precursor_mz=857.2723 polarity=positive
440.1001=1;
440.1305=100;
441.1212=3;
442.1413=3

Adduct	[2M+Na]+
Formula	C20H18F3N5O2
Fragments	440.1305 C20H18F3N5NaO2+
Instrument	Bruker timsTOF Pro 2
Collision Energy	60 eV
Ccs	275.1
